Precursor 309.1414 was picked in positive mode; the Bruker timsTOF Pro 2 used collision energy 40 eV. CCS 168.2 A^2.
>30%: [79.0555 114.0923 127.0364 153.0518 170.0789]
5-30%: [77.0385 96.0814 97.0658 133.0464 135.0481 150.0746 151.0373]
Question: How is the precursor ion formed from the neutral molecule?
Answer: [M+H]+
Question: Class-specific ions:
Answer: 77.0385 = phenyl
Question: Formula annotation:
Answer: C16H18F2N2O2
Question: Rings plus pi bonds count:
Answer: 8
Question: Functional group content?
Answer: urea, benzene ring, aryl fluoride
Question: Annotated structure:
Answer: O=C(NC1CC2CCC1O2)NC1CC1c1ccc(F)cc1F
